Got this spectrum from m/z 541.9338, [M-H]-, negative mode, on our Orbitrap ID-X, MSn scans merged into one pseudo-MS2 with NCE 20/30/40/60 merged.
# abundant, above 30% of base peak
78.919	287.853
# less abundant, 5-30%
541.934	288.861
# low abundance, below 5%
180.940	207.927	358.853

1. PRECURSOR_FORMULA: C22H14Br2N3O4-
2. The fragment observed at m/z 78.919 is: Br-
3. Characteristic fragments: 78.919 = bromide
4. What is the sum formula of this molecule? C22H15Br2N3O4
5. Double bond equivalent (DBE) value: 16
6. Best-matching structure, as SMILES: O=C(NCc1ccc(Oc2ccccc2)cc1)c1nc(-c2cc(Br)c(O)c(Br)c2)no1
